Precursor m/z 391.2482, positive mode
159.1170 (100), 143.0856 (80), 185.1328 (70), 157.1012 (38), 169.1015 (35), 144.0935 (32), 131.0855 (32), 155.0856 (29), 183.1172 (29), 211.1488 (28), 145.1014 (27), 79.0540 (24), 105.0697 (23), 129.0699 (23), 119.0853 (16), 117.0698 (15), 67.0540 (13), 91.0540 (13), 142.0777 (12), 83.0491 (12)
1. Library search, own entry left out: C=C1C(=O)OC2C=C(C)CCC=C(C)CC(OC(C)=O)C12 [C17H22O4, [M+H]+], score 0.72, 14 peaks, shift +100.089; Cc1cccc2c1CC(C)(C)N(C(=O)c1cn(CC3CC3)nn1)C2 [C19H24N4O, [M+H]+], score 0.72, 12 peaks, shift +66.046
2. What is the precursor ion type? [M+H-H2O]+
3. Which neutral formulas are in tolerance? C23H36O6 (+0.7 ppm), C21H38F2O3S (+1.3 ppm), C16H33F5N4O2 (-2.2 ppm), C11H31F3N10O3 (-4.4 ppm); 27 CHNOPSFCl formulas within 5 ppm
4. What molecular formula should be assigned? C23H36O6
5. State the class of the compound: Organic acids and derivatives > Hydroxy acids and derivatives > Medium-chain hydroxy acids and derivatives
6. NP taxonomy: Polyketides; Cyclic polyketides; Monacolins and Monacolin derivatives
7. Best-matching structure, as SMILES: CCC(C)C(=O)OC1CCC=C2C=CC(C)C(CCC(O)CC(O)CC(=O)O)C21
8. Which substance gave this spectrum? Mevinic acid
9. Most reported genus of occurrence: Penicillium
10. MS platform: Orbitrap ID-X
11. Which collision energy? NCE 60%
